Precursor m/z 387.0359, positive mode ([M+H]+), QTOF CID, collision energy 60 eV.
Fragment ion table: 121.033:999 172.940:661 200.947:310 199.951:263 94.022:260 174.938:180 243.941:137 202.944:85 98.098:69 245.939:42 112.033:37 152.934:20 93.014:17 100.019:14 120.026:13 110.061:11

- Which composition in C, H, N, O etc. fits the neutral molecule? C15H16BrFN2O4
- Functional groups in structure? amide; benzene ring; morpholine; aryl fluoride; aryl bromide
- Give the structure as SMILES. CC1CN(C(=O)Cn2c(=O)oc3cc(Br)c(F)cc32)CC(C)O1
